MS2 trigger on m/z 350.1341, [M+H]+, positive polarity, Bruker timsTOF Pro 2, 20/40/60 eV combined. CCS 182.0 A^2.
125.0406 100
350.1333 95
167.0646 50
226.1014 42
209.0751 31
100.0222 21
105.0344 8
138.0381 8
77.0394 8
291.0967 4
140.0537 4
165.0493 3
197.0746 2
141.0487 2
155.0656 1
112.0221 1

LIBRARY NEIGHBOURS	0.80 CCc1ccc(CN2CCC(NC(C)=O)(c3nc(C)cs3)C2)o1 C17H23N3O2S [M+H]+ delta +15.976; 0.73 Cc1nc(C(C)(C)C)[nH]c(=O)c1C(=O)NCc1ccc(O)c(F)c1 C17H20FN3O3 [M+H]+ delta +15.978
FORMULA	C17H20FN3O2S
FRAGMENTS	291.0967 C15H16FN2OS+, 226.1014 C10H16N3OS+, 125.0406 C7H6FO+
SMILES	C(C)(=O)NC1(c2nc(C)cs2)CCN(Cc2ccc(O)c(F)c2)C1
